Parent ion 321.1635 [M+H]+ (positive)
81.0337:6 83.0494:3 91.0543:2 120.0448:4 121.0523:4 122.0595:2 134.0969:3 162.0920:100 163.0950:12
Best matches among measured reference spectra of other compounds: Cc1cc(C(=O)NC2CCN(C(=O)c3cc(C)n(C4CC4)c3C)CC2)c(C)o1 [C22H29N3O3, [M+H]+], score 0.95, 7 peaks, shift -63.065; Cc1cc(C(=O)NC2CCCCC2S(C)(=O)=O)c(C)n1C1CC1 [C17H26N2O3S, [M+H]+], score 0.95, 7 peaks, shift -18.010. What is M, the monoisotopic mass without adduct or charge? 320.1558. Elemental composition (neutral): C17H24N2O2S. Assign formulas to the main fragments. 162.0920 C10H12NO+, 121.0523 C7H7NO+, 120.0448 C7H6NO+, 83.0494 C5H7O+, 81.0337 C5H5O+. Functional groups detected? amide, thioether. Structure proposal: Cc1cc(C(=O)N2CCSC3COCCC32)c(C)n1C1CC1. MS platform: Bruker timsTOF Pro 2. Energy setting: 40 eV. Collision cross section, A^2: 176.2.
